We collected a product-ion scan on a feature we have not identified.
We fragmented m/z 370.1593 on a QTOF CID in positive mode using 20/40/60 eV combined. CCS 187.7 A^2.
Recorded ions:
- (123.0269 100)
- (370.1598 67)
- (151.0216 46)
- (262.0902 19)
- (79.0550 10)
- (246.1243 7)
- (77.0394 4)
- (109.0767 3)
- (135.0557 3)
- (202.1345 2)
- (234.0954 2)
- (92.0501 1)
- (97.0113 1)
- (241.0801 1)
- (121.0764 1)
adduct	[M+H]+
neutral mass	369.1511
formula	C20H23N3O2S
smiles	Cc1ccc(NC(=O)C2CCCN(C(=O)c3sccc3C3CC3)C2)nc1
